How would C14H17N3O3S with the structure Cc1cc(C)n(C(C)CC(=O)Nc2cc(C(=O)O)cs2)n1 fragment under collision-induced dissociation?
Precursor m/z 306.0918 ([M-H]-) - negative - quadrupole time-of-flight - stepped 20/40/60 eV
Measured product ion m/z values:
80.9807 2 C4HS-
95.0618 41 C5H7N2-
98.0074 15 C4H4NS-
166.0330 13 C8H8NOS-
204.1145 3
228.1146 5
262.1025 100 C13H16N3OS-
306.0917 7 C14H16N3O3S-
